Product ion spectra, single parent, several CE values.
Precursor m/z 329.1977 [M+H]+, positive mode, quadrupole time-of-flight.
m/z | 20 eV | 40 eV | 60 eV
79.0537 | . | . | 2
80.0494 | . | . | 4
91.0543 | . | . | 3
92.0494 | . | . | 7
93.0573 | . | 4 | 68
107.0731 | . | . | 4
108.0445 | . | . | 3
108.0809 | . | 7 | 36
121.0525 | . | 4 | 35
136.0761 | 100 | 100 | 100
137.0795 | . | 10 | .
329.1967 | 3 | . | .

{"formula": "C18H24N4O2", "smiles": "CCc1c(C(=O)N2CC3CCCC3(c3nc(C)no3)C2)ccn1C"}
